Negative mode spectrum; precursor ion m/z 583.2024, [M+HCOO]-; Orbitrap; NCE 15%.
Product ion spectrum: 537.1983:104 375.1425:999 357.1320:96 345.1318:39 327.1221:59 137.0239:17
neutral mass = 538.2050
formula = C26H34O12
fragments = 537.1983 C26H33O12-
neutral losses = CH2O2 (formic acid from the adduct) to 537.1983
class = Lignans, neolignans and related compounds > Lignan glycosides
smiles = COc1cc(C(O)C2COC(c3ccc(OC4OC(CO)C(O)C(O)C4O)c(OC)c3)C2CO)ccc1O
name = challenge-125
reported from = Saussurea laniceps
